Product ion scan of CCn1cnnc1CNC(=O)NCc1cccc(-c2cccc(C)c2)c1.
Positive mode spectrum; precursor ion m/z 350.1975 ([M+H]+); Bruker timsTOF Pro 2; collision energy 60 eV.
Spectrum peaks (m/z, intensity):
high (above 30% of base peak) at m/z 166.0777 [C13H10+]; 165.0706 [C13H9+]; 110.0717 [C5H8N3+]; 98.0715 [C4H8N3+]; 82.0400 [C3H4N3+]; 70.0401 [C2H4N3+].
mid (5-30%) at m/z 181.1018 [C14H13+]; 179.0854 [C14H11+]; 153.0766 [C6H9N4O+]; 127.0984 [C5H11N4+].
low (below 5%) at m/z 178.0778 [C14H10+]; 141.0704; 125.0458 [C4H5N4O+]; 83.0604.
